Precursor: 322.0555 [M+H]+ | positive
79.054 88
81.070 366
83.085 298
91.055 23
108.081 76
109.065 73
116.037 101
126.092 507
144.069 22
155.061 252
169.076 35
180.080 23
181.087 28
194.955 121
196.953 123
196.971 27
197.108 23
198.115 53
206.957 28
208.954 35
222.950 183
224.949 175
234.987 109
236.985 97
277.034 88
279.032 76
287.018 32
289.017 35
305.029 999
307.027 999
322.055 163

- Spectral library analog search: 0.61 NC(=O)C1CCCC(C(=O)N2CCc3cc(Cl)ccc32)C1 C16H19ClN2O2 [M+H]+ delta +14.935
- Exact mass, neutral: 321.0477
- Which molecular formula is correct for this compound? C14H16BrN3O
- Fragment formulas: 305.029 C14H14BrN2O+; 126.092 C7H12NO+; 81.070 C6H9+
- Any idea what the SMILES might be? N#Cc1cc(Br)ccc1NC1CCCC(C(N)=O)C1
- Which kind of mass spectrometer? Bruker timsTOF Pro 2
- Collision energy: stepped 20/40/60 eV
- CCS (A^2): 164.6
